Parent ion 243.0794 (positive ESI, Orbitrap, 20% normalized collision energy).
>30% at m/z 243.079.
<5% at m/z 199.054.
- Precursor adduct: [M+H]+
- Give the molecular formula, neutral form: C10H14N2O3S
- Elemental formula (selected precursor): C10H15N2O3S+
- Canonical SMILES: OC(=O)Cc1sc(N2CCOCC2)nc1C
